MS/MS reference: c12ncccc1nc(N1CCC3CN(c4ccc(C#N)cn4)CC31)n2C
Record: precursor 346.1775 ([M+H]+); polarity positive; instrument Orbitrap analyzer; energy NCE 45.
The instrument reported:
[79.0540,9] C6H7+
[149.0819,9] C7H9N4+
[161.0820,14] C8H9N4+
[170.0711,13] C10H8N3+
[172.0868,7] C10H10N3+
[198.1024,100] C12H12N3+
[227.1290,24] C13H15N4+
[346.1767,28] C19H20N7+
